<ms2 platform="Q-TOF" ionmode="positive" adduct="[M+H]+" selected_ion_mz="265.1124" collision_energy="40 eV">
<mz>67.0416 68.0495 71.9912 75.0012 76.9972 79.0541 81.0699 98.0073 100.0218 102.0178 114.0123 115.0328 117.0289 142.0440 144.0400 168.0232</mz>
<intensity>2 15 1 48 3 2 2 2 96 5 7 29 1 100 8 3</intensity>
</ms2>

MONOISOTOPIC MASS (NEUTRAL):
264.1045
What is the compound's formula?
C12H16N4OS
Unsaturation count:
7
Report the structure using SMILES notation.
C=C1CC(CNC(=O)Nc2nc(C3CC3)ns2)C1
Name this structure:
1-(3-cyclopropyl-1,2,4-thiadiazol-5-yl)-3-[(3-methylidenecyclobutyl)methyl]urea
